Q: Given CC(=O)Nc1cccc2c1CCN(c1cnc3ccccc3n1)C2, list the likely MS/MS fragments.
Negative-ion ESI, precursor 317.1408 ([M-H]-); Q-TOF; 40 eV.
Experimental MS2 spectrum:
- '144.057': 100.0
- '145.077': 6.8
- '117.046': 5.4
- '143.062': 4.4
- '234.104': 3.8
- '259.098': 2.3
- '232.089': 2.3
- '275.130': 2.2
